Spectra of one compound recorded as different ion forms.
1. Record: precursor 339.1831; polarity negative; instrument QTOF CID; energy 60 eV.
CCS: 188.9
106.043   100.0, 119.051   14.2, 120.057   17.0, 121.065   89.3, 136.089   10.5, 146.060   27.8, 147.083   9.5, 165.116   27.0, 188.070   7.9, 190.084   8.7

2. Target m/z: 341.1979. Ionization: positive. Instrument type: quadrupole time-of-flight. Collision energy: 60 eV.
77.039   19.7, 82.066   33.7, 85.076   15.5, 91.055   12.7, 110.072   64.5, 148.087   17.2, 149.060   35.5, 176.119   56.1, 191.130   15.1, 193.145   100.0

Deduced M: 340.1904 from 339.1831 as [M-H]-, 340.1906 from 341.1979 as [M+H]+.
Deduce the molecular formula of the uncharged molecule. C19H24N4O2. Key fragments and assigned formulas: from the [M-H]- precursor, 165.116 C8H13N4-; 146.060 C9H8NO-; 121.065 C8H9O-; 120.057 C6H6N3-; 106.043 C5H4N3-. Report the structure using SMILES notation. CCc1ccc(O)c(C(=O)N2CCC(c3nnc4n3CCC4)CC2)c1. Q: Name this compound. 4-ethyl-2-(4-{5H,6H,7H-pyrrolo[2,1-c][1,2,4]triazol-3-yl}piperidine-1-carbonyl)phenol.
